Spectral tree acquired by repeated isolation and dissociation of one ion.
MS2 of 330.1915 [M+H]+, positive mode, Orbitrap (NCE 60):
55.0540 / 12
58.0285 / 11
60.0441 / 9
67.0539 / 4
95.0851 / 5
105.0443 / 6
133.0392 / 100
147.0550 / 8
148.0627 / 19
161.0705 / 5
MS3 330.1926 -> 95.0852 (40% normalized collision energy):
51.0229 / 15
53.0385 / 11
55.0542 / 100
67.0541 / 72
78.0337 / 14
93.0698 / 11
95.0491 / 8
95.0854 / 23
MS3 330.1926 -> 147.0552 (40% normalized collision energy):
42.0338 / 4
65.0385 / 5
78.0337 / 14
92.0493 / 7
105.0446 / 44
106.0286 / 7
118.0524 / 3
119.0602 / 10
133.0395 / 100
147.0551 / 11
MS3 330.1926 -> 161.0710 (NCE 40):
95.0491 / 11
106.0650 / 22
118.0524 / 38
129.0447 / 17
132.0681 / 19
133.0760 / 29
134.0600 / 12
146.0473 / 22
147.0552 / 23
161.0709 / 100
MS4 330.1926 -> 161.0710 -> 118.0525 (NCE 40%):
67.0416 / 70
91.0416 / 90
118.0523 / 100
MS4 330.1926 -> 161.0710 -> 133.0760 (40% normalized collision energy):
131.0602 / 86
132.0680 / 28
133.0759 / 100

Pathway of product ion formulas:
C17H24N5O2+ -(C10H13N5O2)-> C7H11+
formula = C17H23N5O2
smiles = COc1ccc(-c2cn(CC(=O)NC3CCCCCC3)nn2)cn1
